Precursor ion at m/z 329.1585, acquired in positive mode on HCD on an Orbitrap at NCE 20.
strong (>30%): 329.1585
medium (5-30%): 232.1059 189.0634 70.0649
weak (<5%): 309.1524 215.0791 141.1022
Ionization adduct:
[M+H]+
Empirical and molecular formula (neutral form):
C15H19F3N4O
Which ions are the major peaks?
232.1059 C10H13F3N3+; 189.0634 C8H8F3N2+; 70.0649 C4H8N+
Proposed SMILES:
O=C1NCCCC1N1CCN(c2ccc(C(F)(F)F)cn2)CC1
